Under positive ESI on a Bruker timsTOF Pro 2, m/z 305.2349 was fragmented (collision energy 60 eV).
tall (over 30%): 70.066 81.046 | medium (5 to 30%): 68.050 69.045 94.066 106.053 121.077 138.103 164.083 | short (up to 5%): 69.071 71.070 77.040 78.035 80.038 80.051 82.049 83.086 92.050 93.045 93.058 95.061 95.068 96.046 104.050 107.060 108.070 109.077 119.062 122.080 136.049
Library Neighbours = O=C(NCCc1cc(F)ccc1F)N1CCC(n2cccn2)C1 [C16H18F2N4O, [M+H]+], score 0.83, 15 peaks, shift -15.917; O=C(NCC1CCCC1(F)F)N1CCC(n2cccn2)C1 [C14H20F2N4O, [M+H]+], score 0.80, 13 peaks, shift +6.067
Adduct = [M+H]+
Formula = C17H28N4O
Precursor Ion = C17H29N4O+
Fragments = 138.103 C7H12N3+; 121.077 C7H9N2+; 81.046 C4H5N2+; 70.066 C4H8N+; 69.045 C3H5N2+
Smiles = CC1CCC(C)(CNC(=O)N2CCC(n3cccn3)C2)CC1
Name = N-[(1,4-dimethylcyclohexyl)methyl]-3-(1H-pyrazol-1-yl)pyrrolidine-1-carboxamide
